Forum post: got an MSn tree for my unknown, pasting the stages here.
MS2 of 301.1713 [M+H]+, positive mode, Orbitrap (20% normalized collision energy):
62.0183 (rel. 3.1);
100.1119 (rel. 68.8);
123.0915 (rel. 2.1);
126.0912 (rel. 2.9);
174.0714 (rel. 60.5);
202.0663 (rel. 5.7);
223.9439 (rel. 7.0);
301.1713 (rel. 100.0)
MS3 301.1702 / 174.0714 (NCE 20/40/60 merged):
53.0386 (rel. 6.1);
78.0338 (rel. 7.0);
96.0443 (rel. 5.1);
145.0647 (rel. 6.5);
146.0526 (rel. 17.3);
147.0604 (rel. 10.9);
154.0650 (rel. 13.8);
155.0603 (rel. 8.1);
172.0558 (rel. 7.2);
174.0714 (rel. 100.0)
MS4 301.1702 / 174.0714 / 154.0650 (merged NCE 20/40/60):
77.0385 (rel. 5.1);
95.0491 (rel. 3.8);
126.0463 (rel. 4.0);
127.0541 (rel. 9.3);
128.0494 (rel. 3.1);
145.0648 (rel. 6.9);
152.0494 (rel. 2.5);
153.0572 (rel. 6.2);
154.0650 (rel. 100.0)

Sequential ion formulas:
C18H22FN2O+, minus C7H13NO gives C11H9FN+, minus FH gives C11H8N+
FORMULA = C18H21FN2O
SMILES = CC1CCCN(C(=O)Cc2cccn2-c2ccc(F)cc2)C1
NAME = 2-[1-(4-FLUOROPHENYL)-1H-PYRROL-2-YL]-1-(3-METHYLPIPERIDIN-1-YL)ETHAN-1-ONE
